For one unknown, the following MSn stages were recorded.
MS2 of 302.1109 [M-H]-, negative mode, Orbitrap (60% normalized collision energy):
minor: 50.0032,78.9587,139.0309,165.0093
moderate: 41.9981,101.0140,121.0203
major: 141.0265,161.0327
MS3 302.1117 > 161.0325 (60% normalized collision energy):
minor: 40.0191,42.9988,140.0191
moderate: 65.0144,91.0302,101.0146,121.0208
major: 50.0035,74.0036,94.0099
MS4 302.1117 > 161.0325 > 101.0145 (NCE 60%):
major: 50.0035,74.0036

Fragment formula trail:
C13H15F3N3O2- -(C7H11NO2)-> C6H4F3N2- -(F3H3)-> C6HN2-
{"formula": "C13H16F3N3O2", "smiles": "O=C(Nc1ccc(C(F)(F)F)nc1)NC1(CO)CCCC1", "name": "3-[1-(hydroxymethyl)cyclopentyl]-1-[6-(trifluoromethyl)pyridin-3-yl]urea"}
